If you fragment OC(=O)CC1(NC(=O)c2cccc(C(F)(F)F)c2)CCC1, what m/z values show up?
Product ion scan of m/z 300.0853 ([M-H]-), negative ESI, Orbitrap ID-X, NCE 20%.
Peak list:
+++ (over 30%): m/z 188.0322, 300.0849
++ (5 to 30%): m/z 256.0949
+ (up to 5%): m/z 111.0447, 228.0638
